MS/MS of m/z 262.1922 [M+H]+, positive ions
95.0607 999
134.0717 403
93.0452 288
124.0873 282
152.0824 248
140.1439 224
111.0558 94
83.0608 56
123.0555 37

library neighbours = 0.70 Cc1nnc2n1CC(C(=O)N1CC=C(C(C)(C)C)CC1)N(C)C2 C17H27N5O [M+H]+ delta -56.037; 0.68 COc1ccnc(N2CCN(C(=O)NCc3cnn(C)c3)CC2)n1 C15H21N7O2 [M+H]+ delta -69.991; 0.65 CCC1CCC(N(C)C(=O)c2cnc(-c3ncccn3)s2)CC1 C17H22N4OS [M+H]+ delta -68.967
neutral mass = 261.1841
formula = C15H23N3O
fragments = 152.0824 C7H10N3O+; 140.1439 C9H18N+; 134.0717 C7H8N3+; 124.0873 C6H10N3+; 123.0555 C6H7N2O+; 95.0607 C5H7N2+; 93.0452 C5H5N2+
name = N-cyclooctyl-N,2-dimethylpyrimidine-4-carboxamide
smiles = Cc1nccc(C(=O)N(C)C2CCCCCCC2)n1
instrument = Bruker timsTOF Pro 2
collision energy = 40 eV
ccs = 167.4
